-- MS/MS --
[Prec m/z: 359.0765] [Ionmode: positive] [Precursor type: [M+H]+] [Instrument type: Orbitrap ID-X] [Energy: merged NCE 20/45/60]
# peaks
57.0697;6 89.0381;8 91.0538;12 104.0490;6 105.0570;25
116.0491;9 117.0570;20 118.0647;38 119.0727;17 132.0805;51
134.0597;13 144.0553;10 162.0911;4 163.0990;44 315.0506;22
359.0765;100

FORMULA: C16H14ClF3N2O2
SMILES: FC(F)(F)c1cnc(Oc2ccc(N3CCOCC3)cc2)c(Cl)c1
